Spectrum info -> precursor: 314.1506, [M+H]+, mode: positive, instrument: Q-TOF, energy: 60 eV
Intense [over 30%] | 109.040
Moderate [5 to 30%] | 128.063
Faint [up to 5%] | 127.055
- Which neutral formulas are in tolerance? C17H19N3O3 (+2.2 ppm), C10H16FN9O2 (+7.1 ppm), C13H25ClFNO4 (-7.3 ppm); 35 CHNOPSFCl formulas within 10 ppm
- Based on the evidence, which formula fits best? C17H19N3O3
- Main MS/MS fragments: 128.063 C10H8+; 109.040 C5H5N2O+
- SMILES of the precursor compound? OC(=O)C1(c2ccccc2)CCN(C(=O)c2cc(C)[nH]n2)CC1
- What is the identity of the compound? 1-(5-methyl-1H-pyrazole-3-carbonyl)-4-phenylpiperidine-4-carboxylic acid
